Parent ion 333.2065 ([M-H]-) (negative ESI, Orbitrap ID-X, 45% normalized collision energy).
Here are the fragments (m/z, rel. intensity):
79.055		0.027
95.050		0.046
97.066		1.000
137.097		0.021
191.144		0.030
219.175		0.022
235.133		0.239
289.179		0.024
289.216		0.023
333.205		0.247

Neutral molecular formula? C20H30O4. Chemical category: Alcohols and polyols. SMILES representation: C=CC1(C)CC(O)C2(CCC3C(C)(C(=O)O)CCCC3(C)C2=O)C1.
